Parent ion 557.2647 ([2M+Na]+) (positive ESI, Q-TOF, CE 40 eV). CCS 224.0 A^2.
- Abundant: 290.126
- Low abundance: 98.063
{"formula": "C16H17N3O", "smiles": "CCn1c2ccccc2c2cc(NC(=O)CN)ccc21"}
